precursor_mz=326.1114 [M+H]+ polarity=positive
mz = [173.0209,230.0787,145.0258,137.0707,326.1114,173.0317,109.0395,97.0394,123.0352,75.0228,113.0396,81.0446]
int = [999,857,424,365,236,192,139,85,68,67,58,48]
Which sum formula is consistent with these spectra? C15H14F3N3O2. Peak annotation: 230.0787 C11H11F3NO+, 173.0209 C8H4F3O+, 145.0258 C7H4F3+, 137.0707 C7H9N2O+, 109.0395 C5H5N2O+. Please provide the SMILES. O=C(NCCCn1ncccc1=O)c1ccc(C(F)(F)F)cc1. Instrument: Orbitrap ID-X, MSn scans merged into one pseudo-MS2. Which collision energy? stepped or merged NCE 20/30/40/60.
